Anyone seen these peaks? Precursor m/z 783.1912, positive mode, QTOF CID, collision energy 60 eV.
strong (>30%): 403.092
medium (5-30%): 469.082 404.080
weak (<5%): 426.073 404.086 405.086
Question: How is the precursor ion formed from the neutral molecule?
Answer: [2M+Na]+
Question: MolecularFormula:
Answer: C18H18F2N2O3S
